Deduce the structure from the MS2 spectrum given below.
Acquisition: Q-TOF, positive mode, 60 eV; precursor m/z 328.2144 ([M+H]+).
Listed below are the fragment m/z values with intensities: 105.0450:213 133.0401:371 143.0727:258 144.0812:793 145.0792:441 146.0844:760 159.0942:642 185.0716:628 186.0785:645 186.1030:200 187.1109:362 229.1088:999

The [M+H]+ assignment implies a neutral mass of 328.2144 - 1.0073 = 327.2071 Da.
10 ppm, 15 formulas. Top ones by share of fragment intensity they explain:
C16H30N3O2P -1.3 ppm, 40%
C10H27ClFN9 +2.8 ppm, 49%
C18H25N5O +3.7 ppm, 83%
C10H29N7O3S +5.7 ppm, 36%
The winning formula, C18H25N5O, shows a +3.7 ppm deviation and RDBE 9.
Subformula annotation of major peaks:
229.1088 C12H13N4O+, loss of C6H13N
186.1030 C11H12N3+, loss of C7H14N2O
185.0716 C11H9N2O+, loss of C7H17N3
133.0401 C7H5N2O+, loss of C11H21N3
105.0450 C6H5N2+, loss of C12H21N3O
Our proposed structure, C1CCN(C(=O)NCc2ccc(-n3nc(C)cc3C)nc2)C(C)C1, matches the formula C18H25N5O.
